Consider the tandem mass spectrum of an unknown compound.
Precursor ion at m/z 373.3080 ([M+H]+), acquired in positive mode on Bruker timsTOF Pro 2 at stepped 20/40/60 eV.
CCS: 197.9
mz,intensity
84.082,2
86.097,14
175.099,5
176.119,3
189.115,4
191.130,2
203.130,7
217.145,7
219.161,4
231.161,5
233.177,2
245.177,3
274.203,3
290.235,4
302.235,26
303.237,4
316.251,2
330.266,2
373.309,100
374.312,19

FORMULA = C21H36N6
SMILES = CCN1CCCN(c2cc(C3CC3)nc(N3CCCN(CC)CC3)n2)CC1
NAME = 1-[6-cyclopropyl-2-(4-ethyl-1,4-diazepan-1-yl)pyrimidin-4-yl]-4-ethyl-1,4-diazepane
